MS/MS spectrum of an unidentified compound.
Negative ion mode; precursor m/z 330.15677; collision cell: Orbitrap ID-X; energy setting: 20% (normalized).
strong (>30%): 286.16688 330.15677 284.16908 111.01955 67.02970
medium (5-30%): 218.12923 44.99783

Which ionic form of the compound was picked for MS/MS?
[M-H]-
Proposed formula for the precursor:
C16H20N5O3-
Peak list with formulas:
286.16688 C15H20N5O-; 111.01955 C4H3N2O2-; 67.02970 C3H3N2-
Fragment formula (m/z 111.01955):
C4H3N2O2-
Observed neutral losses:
CO2 (carbon dioxide) to 286.16688
Chemical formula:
C16H21N5O3
Sum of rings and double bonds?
9
SMILES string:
CCCc1cc(C(=O)N2CCC(n3cc(C(=O)O)cn3)CC2)n[nH]1
